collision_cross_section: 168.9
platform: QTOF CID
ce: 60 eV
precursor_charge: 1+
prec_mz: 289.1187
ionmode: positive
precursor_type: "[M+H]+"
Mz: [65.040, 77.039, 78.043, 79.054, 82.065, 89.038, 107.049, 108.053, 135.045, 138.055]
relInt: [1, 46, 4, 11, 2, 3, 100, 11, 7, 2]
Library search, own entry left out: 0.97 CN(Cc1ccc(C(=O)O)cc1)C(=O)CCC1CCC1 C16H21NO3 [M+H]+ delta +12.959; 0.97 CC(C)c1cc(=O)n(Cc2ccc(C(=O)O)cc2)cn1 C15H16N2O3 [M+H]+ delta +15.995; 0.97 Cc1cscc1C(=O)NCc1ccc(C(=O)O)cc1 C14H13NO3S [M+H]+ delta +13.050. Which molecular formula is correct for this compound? C15H16N2O4. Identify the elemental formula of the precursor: C15H17N2O4+. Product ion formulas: 135.045 C8H7O2+, 107.049 C7H7O+, 79.054 C6H7+, 77.039 C6H5+. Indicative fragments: 77.039 = phenyl. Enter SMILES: CC(C)c1ocnc1C(=O)NCc1ccc(C(=O)O)cc1. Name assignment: 4-({[5-(propan-2-yl)-1,3-oxazol-4-yl]formamido}methyl)benzoic acid.
